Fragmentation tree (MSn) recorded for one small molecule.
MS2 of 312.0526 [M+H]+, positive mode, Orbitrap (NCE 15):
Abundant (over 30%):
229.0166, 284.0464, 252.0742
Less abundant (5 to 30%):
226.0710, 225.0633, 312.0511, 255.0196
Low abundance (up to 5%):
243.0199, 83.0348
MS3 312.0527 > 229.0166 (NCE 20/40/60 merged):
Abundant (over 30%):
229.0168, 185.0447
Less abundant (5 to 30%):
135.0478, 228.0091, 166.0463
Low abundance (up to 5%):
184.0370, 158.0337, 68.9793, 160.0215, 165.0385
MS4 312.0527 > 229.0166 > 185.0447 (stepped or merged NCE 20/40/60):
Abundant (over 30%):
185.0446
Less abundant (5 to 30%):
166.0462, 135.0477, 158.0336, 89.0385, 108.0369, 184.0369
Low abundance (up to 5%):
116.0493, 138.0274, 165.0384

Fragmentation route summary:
C12H9F3N5S+ -(C2H3N4)-> C10H6F3NS+ -(CS)-> C9H6F3N+
Formula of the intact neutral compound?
C12H8F3N5S
Annotation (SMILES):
S(c1ccnc2cc(C(F)(F)F)ccc12)c1nnnn1C
